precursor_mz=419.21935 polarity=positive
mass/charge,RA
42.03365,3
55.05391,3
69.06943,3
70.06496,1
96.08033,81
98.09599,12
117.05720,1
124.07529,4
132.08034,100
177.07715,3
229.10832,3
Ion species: [M+H]+. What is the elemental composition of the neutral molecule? C23H26N6O2. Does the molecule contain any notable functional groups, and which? amide; tertiary amine; benzene ring; piperidine; pyrazole; pyrimidine. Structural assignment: Cn1cc(-c2cnc(OC3CCN(CC(=O)N4CCc5ccccc54)CC3)nc2)cn1. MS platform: Orbitrap ID-X. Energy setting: 60% (normalized).
